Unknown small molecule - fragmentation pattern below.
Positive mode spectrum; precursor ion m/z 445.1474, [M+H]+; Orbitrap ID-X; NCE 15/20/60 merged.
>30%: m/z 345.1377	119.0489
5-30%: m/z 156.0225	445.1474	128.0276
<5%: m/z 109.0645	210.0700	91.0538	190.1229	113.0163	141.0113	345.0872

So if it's [M+H]+, the molecule itself is 445.1474 - 1.0073 = 444.1401 Da.
139 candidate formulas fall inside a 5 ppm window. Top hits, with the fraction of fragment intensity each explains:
C20H24N6O2S2 -0.2 ppm, 100%
C14H23F3N6O5S -0.3 ppm, 100%
C11H26FN10O2PS2 -0.5 ppm, 100%
C19H26ClFN4O3S +0.7 ppm, 100%
C12H17F5N10O3 -0.9 ppm, 100%
Coverage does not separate C20H24N6O2S2 from C12H17F5N10O3; the formula is C20H24N6O2S2 (-0.2 ppm, RDBE 12).
Explaining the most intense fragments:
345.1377 C17H21N4O2S+, loss of C3H4N2S
156.0225 C5H6N3OS+, loss of C15H19N3OS
128.0276 C4H6N3S+, loss of C16H19N3O2S
119.0489 C8H7O+, loss of C12H18N6OS2
Substructure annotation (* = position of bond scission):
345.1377 *C(=O)CSc1nnc(C(NC(=O)c2cccc(C)c2)C(C)C)n1C
156.0225 *C(=O)CSc1nnc(*)n1C
128.0276 *CSc1nnc(*)n1C
119.0489 *C(=O)c1cccc(C)c1
Best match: Cc1cccc(C(=O)NC(c2nnc(SCC(=O)Nc3nccs3)n2C)C(C)C)c1 [C20H24N6O2S2]
Isomeric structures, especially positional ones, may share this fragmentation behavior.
